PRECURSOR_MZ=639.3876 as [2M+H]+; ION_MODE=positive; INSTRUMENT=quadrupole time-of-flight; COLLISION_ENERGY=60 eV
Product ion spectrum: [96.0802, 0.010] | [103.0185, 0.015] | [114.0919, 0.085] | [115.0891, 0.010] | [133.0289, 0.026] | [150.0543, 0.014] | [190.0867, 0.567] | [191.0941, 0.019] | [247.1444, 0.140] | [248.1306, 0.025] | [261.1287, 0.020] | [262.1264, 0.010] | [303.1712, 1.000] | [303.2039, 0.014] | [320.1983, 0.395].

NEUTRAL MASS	319.1896
FORMULA	C17H25N3O3
FRAGMENTS	320.1983 C17H26N3O3+; 303.1712 C17H23N2O3+; 247.1444 C14H19N2O2+; 190.0867 C11H12NO2+; 114.0919 C6H12NO+
SMILES	CCCNC(=O)c1cccc(C(=O)N2CCCOC(CN)C2)c1
